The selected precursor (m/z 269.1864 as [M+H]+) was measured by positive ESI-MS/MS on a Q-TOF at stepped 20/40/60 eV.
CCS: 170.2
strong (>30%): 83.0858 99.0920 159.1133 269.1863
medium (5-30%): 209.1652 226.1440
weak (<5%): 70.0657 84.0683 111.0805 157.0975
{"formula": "C14H24N2O3", "smiles": "O=C(O)CCN1CCN(C(=O)C2CCCCC2)CC1", "name": "3-(4-cyclohexanecarbonylpiperazin-1-yl)propanoic acid"}
